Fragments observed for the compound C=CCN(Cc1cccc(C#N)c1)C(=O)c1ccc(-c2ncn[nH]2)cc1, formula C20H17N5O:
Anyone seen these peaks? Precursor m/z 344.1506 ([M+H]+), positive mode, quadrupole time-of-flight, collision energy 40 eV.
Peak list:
large (over 30%)	116.051 [C8H6N+] / 145.064 [C10H9O+] / 172.051 [C9H6N3O+] / 213.078 [C11H9N4O+]
medium (5 to 30%)	144.057 [C8H6N3+] / 157.041 [C9H5N2O+] / 302.106 [C17H12N5O+] / 344.152 [C20H18N5O+]
Collision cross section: 179.3
